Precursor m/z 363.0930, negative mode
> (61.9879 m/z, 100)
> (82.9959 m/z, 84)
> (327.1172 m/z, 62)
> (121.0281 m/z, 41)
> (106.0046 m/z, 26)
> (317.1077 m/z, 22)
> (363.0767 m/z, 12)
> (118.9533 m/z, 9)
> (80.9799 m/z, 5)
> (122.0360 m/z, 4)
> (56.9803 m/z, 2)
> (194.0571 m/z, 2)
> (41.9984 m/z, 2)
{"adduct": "[M+Cl]-", "candidate_formulas": "C13H21ClN6S (-0.3 ppm), C18H20N2O2S (-2.9 ppm), C10H22ClFN6OS (-3.8 ppm); 31 CHNOPSFCl formulas within 5 ppm", "formula": "C18H20N2O2S", "fragments": "82.9959 C4H3S-; 80.9799 C4HS-", "smiles": "CC1CCN(C(=O)c2cccc(NC(=O)c3cccs3)c2)CC1", "instrument": "Orbitrap ID-X, MSn scans merged into one pseudo-MS2", "collision_energy": "merged NCE 15/20/40/60"}
